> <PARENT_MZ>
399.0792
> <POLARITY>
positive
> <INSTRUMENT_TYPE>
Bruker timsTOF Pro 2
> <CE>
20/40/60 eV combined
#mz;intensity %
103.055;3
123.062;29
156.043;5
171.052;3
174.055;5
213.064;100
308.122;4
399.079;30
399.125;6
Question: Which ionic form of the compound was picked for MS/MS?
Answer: [M+Na]+
Question: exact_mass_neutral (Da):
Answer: 376.0893
Question: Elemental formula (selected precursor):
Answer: C18H17FN2NaO4S+
Question: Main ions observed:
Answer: 213.064 C10H10N2NaO2+; 174.055 C10H8NO2+; 123.062 C8H8F+
Question: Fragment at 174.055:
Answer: C10H8NO2+
Question: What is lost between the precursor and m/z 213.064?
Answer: C8H7FO2S
Question: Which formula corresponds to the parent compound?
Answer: C18H17FN2O4S
Question: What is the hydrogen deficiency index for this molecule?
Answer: 11
Question: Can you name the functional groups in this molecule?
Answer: sulfone; methoxy; benzene ring; aryl fluoride
Question: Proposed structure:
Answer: COc1ccc(-c2noc(CS(=O)(=O)C(C)c3ccccc3F)n2)cc1
